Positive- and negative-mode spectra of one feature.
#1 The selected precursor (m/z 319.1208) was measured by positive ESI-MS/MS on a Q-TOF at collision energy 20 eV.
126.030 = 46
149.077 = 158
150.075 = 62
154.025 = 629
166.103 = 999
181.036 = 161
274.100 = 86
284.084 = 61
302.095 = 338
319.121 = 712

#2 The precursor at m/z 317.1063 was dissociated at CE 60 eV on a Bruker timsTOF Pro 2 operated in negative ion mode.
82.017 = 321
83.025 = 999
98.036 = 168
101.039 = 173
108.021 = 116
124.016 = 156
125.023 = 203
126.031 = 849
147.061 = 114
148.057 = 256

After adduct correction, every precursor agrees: 318.1135 from 319.1208 as [M+H]+; 318.1136 from 317.1063 as [M-H]-.
Molecular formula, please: C15H15FN4O3. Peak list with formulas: from the [M-H]- precursor, 148.057 C9H7FN-; 126.031 C4H4N3O2-; 101.039 C8H5-; 83.025 C3H3N2O-; 82.017 C3H2N2O-. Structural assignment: CC1c2ccc(F)cc2CCN1C(=O)c1[nH]c(=O)[nH]c(=O)c1N.
